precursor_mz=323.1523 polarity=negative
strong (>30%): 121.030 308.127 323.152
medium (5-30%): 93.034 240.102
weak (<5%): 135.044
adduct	[M-H]-
neutral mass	324.1586
formula	C18H20N4O2
precursor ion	C18H19N4O2-
rdbe	11
smiles	COc1ccc(CNC(Cn2cncn2)c2ccccc2)cc1O
instrument	Bruker timsTOF Pro 2
collision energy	stepped 20/40/60 eV
ccs	180.0
